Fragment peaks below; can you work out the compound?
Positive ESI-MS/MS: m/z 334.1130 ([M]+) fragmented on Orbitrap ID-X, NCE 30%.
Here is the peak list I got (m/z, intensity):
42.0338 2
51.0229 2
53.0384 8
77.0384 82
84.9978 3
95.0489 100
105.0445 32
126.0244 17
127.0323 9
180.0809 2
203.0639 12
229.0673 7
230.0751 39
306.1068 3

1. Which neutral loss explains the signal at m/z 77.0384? C12H11N5S
2. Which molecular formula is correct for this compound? C18H16N5S+
3. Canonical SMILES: Cc1nc(-[n+]2nc(-c3ccccc3)nn2-c2ccccc2)sc1C
4. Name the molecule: Thiazolyl Blue cation
